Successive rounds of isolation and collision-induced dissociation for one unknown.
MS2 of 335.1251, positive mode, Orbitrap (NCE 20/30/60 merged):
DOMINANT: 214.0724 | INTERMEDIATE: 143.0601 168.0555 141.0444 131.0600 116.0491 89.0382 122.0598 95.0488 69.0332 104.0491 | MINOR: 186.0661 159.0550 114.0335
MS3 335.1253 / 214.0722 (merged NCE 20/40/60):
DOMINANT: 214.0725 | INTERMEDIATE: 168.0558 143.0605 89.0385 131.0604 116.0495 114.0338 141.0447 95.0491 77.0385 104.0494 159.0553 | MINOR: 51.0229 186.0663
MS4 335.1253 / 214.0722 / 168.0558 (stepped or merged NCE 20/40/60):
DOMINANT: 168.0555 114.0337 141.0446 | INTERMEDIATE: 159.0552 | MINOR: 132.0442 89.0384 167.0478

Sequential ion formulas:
C17H15N6O2+, minus C7H7NO gives C10H8N5O+, minus H2N2O gives C10H6N3+
Selected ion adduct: [M+H]+. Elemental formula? C17H14N6O2. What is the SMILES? O=c1c2nnn(-c3ccccc3)c2ncn1Cc1cnoc1C1CC1.
